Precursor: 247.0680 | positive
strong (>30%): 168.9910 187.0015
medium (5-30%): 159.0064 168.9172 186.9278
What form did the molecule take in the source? [M+H-H2O]+. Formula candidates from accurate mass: C13H10F2N2O2 (+1.0 ppm), C8H13F5N2S (-2.5 ppm), C16H12N2S (-3.1 ppm), C10H11F3N2O3 (-3.4 ppm); 14 CHNOPSFCl formulas within 5 ppm. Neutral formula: C13H10F2N2O2. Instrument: Orbitrap ID-X. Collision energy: NCE 20.
